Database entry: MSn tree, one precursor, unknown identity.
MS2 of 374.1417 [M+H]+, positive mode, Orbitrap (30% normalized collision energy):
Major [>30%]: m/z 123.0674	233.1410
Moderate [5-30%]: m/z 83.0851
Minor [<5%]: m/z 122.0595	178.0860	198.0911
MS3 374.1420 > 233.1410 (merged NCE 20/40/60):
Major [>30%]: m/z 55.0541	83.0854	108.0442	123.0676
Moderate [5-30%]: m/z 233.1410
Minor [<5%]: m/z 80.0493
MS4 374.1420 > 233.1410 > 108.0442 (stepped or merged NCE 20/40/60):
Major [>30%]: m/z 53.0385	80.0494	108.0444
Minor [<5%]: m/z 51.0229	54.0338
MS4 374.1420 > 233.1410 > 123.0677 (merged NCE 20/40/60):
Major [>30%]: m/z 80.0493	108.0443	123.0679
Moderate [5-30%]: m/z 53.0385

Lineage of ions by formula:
C20H24NO4S+ -(C6H5O2S)-> C14H19NO2+ -(C7H10O)-> C7H9NO+
1. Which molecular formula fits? C20H23NO4S
2. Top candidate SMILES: C1(C(=O)N(c2ccc(OC)cc2)S(=O)(=O)c2ccccc2)CCCCC1
